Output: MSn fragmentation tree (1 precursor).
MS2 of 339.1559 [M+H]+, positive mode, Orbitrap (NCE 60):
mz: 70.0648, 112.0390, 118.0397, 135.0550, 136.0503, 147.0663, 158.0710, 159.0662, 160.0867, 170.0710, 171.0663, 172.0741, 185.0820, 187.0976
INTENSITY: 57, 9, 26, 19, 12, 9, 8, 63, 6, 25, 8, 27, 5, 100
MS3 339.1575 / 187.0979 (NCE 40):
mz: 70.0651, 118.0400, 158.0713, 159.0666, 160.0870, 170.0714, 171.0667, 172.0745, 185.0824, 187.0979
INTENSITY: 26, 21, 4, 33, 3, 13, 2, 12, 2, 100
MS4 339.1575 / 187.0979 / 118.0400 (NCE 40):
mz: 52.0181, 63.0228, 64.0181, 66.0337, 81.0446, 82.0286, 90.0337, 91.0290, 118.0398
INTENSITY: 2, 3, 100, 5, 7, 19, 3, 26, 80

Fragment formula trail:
C17H19N6O2+, minus C7H8N2O2 gives C10H11N4+, minus C4H7N gives C6H4N3+
- What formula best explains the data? C17H18N6O2
- Annotation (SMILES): CNC(=O)c1cc(OC2CCN(c3ncnc4[nH]ccc34)C2)ccn1
